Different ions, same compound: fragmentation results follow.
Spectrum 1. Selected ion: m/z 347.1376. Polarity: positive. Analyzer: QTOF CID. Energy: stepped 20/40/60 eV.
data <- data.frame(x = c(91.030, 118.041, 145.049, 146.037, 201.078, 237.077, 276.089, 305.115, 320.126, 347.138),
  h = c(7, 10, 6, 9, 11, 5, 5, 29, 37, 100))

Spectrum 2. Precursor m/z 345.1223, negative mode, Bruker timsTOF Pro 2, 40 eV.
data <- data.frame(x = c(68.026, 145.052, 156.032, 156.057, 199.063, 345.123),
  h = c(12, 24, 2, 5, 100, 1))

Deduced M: 346.1303 from 347.1376 as [M+H]+, 346.1296 from 345.1223 as [M-H]-.
1. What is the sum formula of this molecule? C17H14N8O
2. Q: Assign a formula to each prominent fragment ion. from the [M+H]+ precursor, 276.089 C15H10N5O+, 201.078 C10H9N4O+, 145.049 C7H5N4+, 91.030 C5H3N2+
3. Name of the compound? N-[3-(5-methyl-1H-1,2,4-triazol-3-yl)phenyl]-2-(1H-1,2,4-triazol-1-yl)pyridine-4-carboxamide
4. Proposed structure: c1(C)nc(-c2cccc(NC(=O)c3ccnc(-n4cncn4)c3)c2)n[nH]1
